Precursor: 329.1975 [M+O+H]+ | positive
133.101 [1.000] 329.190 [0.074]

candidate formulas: C18H24N4O (+1.0 ppm), C17H29ClN2O (-4.9 ppm), C15H30F2O2S (+5.9 ppm); 21 CHNOPSFCl formulas within 10 ppm
formula: C18H24N4O
fragments: 133.101 C10H13+
smiles: CC(C)c1ccc(CN2CCN(C(=O)c3cn[nH]c3)CC2)cc1
instrument: Bruker timsTOF Pro 2
collision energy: 20 eV
